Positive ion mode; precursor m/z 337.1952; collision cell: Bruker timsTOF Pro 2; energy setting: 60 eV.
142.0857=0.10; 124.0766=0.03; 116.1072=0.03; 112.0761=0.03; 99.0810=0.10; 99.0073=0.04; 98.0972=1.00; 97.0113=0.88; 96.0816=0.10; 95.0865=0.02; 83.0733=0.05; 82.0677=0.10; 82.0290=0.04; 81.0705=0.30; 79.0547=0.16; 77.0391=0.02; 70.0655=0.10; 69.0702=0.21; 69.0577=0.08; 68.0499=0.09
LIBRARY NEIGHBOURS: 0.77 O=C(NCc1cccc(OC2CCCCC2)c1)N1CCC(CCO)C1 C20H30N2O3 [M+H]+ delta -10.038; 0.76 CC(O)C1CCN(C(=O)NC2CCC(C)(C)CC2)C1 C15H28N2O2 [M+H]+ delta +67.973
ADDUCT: [M+H]+
FORMULA: C18H28N2O2S
FRAGMENTS: 142.0857 C7H12NO2+; 99.0810 C6H11O+; 98.0972 C6H12N+; 97.0113 C5H5S+; 96.0816 C6H10N+; 81.0705 C6H9+; 79.0547 C6H7+; 69.0702 C5H9+
DIAGNOSTIC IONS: 70.0655 = pyrrolinium (proline/pyrrolidine immonium)
GROUPS: alcohol, urea, pyrrolidine, thiophene
SMILES: c1csc(C2(CNC(=O)N3CCC(C(C)O)C3)CCCCC2)c1
